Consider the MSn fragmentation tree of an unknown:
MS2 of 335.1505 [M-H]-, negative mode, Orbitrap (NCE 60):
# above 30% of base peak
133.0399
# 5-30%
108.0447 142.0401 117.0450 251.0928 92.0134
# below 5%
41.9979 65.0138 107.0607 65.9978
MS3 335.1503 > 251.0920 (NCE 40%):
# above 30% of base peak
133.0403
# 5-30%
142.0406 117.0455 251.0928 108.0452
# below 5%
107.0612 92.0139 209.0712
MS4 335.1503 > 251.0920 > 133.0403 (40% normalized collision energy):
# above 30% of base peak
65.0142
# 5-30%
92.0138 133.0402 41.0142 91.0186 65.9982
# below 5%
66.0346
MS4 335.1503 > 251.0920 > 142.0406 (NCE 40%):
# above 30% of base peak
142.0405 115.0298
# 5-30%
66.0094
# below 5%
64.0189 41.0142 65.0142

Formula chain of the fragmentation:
C19H19N4O2- -(C5H8O)-> C14H11N4O- -(C6H7NO)-> C8H4N3-
1. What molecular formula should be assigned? C19H20N4O2
2. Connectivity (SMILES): Oc1cccc(Nc2nc(NCC3CCCO3)c3ccccc3n2)c1
3. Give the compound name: GNF-Pf-2034
